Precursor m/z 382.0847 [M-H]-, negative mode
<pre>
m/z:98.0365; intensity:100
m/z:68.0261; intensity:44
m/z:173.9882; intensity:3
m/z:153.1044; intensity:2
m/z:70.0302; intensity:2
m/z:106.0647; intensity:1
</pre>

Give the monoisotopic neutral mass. 383.0916. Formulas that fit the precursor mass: C16H19Cl2N5O2 (+1.0 ppm), C14H20F3N3O2S2 (-7.6 ppm), C13H20Cl2F5N3 (-9.1 ppm); 154 CHNOPSFCl formulas within 10 ppm. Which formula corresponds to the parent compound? C16H19Cl2N5O2. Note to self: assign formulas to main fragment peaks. 98.0365 C3H4N3O-, 68.0261 C2H2N3-. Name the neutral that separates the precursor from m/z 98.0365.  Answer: C13H14Cl2N2O. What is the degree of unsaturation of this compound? 9. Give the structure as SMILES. Cc1cc(Cl)c(NC(=O)N2CCCC(n3cc(CO)nn3)C2)cc1Cl. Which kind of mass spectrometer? Bruker timsTOF Pro 2. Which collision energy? 60 eV. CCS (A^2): 189.1.
